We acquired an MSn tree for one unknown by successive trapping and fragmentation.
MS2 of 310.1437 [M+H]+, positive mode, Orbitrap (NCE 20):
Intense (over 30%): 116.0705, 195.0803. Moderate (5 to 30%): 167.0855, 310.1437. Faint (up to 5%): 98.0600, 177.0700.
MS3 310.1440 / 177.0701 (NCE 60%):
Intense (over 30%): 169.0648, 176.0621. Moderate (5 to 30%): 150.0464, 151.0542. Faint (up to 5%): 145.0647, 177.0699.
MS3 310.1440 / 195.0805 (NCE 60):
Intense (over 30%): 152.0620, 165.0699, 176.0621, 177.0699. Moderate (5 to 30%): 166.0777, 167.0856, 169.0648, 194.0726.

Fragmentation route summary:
C19H20NO3+, minus C5H11NO3 gives C14H9+
C19H20NO3+, minus C5H9NO2 gives C14H11O+
1. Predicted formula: C19H19NO3
2. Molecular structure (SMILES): c1cc(C2CC2C(=O)N2CCC(C(=O)O)C2)cc2ccccc12
